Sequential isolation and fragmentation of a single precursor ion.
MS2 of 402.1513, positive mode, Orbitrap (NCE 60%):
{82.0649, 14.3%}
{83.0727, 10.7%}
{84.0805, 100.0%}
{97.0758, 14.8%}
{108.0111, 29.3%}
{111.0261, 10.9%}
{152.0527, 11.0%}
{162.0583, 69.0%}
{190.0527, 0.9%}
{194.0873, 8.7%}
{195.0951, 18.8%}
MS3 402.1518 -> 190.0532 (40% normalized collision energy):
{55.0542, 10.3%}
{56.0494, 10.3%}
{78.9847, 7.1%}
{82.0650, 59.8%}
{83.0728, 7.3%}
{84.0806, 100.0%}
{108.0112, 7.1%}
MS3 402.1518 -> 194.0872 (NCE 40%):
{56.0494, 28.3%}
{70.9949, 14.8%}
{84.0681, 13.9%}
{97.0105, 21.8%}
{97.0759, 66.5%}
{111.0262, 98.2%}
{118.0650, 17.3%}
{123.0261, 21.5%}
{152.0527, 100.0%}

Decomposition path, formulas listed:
C17H28N3O4S2+ -(C10H16N2OS)-> C7H12NO3S+
C17H28N3O4S2+ -(C7H14NO4S)-> C10H14N2S+
{"adduct": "[M+H]+", "formula": "C17H27N3O4S2", "smiles": "CS(=O)(=O)N1CCC(C(=O)N2CCN(CC(O)c3cccs3)CC2)CC1"}
